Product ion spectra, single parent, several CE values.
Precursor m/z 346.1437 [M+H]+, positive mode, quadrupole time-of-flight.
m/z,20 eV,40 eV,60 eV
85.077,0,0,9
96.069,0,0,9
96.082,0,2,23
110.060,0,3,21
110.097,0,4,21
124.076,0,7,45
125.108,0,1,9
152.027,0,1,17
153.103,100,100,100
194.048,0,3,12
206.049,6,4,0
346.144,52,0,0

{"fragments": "194.048 C9H9ClN3+; 153.103 C8H13N2O+; 124.076 C7H10NO+; 110.097 C7H12N+; 110.060 C6H8NO+; 96.082 C6H10N+", "formula": "C17H20ClN5O", "smiles": "Cn1c(CN2CCCC3C(=O)NCC32)nnc1-c1ccc(Cl)cc1"}
